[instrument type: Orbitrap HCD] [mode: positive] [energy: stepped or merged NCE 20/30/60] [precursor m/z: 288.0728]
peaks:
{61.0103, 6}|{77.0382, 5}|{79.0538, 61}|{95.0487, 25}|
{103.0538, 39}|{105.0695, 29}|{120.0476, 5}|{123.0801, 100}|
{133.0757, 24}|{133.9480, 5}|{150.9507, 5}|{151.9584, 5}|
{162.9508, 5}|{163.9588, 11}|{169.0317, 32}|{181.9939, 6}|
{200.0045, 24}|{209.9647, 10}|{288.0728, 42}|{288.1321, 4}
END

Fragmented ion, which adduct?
[M+H]+
Neutral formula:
C12H17NO3S2
What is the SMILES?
c1c(CC)cccc1S(=O)(=O)N=S1(=O)CCCC1
